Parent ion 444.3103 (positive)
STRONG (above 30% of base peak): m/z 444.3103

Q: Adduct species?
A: [M+H]+
Q: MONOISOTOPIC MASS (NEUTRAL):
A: 443.3036
Q: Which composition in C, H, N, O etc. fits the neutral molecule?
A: C27H41NO4
Q: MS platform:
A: Orbitrap ID-X
Q: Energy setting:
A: NCE 20%
